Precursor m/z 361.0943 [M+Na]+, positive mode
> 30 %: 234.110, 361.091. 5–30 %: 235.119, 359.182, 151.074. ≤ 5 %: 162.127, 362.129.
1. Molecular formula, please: C14H18N4O4S
2. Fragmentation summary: 234.110 C11H17NNaO3+; 151.074 C9H11O2+
3. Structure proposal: COc1ccc(CN(CCO)C(=O)Nc2nncs2)c(OC)c1
4. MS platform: Bruker timsTOF Pro 2
5. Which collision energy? 20 eV
6. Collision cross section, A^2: 186.5
